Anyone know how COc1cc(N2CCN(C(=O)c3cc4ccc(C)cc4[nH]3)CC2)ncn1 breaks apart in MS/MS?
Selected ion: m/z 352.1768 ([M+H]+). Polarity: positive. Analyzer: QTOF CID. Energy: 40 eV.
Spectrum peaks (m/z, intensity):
(227.1185 3) = C14H15N2O+
(195.1246 100) = C9H15N4O+
(158.0603 35) = C10H8NO+
(152.0823 10) = C7H10N3O+
(130.0655 6) = C9H8N+
(103.0546 3)
CCS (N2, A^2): 192.0
